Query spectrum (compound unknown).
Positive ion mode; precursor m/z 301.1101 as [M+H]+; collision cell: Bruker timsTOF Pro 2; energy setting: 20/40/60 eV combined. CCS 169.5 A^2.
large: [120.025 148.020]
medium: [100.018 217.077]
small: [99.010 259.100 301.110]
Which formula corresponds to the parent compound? C15H13FN4O2. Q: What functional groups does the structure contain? amide, nitrile, benzene ring, pyrrolidine, aryl fluoride. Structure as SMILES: O=C(c1ccc(F)c(C#N)c1)N1CCCC1c1noc(C)n1.
